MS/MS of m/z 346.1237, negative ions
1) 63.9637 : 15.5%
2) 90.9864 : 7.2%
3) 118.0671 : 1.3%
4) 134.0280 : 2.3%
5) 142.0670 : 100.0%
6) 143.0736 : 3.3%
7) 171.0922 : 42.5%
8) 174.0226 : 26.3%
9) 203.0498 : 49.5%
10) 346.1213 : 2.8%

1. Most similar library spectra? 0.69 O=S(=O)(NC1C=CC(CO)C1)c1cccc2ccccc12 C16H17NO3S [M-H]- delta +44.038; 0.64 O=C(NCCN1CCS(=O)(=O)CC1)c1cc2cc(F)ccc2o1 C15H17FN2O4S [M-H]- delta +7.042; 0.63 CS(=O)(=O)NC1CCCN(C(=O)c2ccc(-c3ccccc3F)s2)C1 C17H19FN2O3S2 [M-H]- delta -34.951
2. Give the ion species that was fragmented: [M-H]-
3. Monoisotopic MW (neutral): 347.1304
4. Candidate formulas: C17H21N3O3S (+1.8 ppm), C16H26ClNO3S (-3.5 ppm), C14H25N3O3S2 (-7.9 ppm); 72 CHNOPSFCl formulas within 10 ppm
5. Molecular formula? C17H21N3O3S
6. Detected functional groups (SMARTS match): sulfone, nitrile, urea, benzene ring, pyrrolidine
7. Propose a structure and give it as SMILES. N#CC1CN(C(=O)NCC2CCCS2(=O)=O)CC1c1ccccc1
8. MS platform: Bruker timsTOF Pro 2
9. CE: stepped 20/40/60 eV
10. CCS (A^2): 183.4
